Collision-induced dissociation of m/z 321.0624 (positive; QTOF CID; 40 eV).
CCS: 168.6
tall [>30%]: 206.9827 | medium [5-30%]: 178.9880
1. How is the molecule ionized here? [M+H]+
2. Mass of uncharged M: 320.0539
3. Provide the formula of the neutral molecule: C13H12ClF3N2O2
4. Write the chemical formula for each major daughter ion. 206.9827 C8H3ClF3O+, 178.9880 C7H3ClF3+
5. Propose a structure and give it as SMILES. c1(C(F)(F)F)cc(Cl)cc(C(=O)N2CCC(C(N)=O)C2)c1
